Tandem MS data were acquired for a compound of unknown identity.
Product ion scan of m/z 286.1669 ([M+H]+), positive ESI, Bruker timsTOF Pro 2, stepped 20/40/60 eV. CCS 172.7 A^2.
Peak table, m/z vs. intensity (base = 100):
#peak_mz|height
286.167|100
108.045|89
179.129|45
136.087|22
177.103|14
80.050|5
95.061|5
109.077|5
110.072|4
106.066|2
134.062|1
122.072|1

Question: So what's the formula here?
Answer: C15H19N5O
Question: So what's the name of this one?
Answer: 2-methyl-4-[4-(2-methyl-1H-pyrrole-3-carbonyl)piperazin-1-yl]pyrimidine
Question: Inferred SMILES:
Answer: Cc1nccc(N2CCN(C(=O)c3cc[nH]c3C)CC2)n1
